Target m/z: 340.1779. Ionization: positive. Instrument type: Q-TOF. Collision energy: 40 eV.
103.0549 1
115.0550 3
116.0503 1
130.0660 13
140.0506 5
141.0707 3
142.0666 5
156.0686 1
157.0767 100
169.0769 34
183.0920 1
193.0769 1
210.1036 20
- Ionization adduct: [M+H]+
- Formulas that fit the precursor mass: C14H29NO6S (-2.8 ppm), C18H21N5O2 (+3.2 ppm), C10H26ClN9S (-4.2 ppm), C14H27ClFN3O3 (-5.5 ppm), C15H27F2NO3S (+7.8 ppm); 31 CHNOPSFCl formulas within 10 ppm
- Molecular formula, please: C18H21N5O2
- Compound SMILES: N#CCCn1cc(CN2CCOC(C(N)=O)C2)c(-c2ccccc2)n1
